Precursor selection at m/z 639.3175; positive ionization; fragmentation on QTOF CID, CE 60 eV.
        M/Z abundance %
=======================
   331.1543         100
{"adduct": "[2M+Na]+", "neutral_mass": "308.1637", "formula": "C18H20N4O", "precursor_ion": "C36H40N8NaO2+"}
